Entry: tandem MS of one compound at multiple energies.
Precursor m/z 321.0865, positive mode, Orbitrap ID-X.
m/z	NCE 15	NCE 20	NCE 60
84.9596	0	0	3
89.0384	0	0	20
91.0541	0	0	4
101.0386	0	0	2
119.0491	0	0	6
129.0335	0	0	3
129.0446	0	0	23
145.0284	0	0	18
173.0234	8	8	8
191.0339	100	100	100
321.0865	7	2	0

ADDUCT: [M+H]+
FORMULA: C18H12N2O4
SMILES: COc1ccc(-c2noc(-c3cc4ccccc4oc3=O)n2)cc1
